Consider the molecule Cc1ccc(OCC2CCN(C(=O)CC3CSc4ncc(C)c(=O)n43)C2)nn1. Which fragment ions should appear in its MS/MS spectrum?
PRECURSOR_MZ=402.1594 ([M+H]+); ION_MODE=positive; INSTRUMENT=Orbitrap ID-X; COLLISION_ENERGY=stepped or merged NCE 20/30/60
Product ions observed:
w (0-5%): 82.0287, 82.0651, 84.0807, 96.0444, 111.0553, 176.0582
m (5-30%): 122.0964, 150.0914, 194.1287, 292.1114, 402.1593
s (30-100%): 122.0601, 181.0431, 209.0379, 260.1391
